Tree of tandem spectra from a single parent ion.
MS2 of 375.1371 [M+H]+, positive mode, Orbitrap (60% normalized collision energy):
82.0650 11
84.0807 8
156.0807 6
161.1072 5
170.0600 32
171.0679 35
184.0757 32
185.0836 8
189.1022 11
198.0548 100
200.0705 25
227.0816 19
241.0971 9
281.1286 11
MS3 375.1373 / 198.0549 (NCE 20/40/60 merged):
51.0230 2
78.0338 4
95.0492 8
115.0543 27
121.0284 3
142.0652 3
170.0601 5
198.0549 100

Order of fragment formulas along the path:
C19H23N2O4S+, minus C7H15NO2S gives C12H8NO2+
{"formula": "C19H22N2O4S", "smiles": "CCS(=O)(=O)C1CCN(C(=O)c2cnccc2Oc2ccccc2)CC1"}
